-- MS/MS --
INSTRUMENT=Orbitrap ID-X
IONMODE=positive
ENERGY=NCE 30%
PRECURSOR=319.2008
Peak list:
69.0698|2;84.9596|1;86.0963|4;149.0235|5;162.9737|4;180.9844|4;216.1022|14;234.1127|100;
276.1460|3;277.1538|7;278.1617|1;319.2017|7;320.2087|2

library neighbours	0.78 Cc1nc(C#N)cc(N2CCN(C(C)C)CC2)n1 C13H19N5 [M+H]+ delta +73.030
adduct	[M]+
neutral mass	319.2008
candidate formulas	C16H25N5O2 (+1.6 ppm), C13H26FN5O3 (-1.9 ppm), C16H33NOS2 (+3.1 ppm), C11H26ClN9 (+4.3 ppm); 6 CHNOPSFCl formulas within 5 ppm
formula	C16H25N5O2
fragments	277.1538 C13H19N5O2+, 234.1127 C11H14N4O2+, 86.0963 C5H12N+
neutral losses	C3H6 (propene) to 277.1538
smiles	CCCn1c(N2CCCCCC2)nc2c1c(=O)n(C)c(=O)n2C
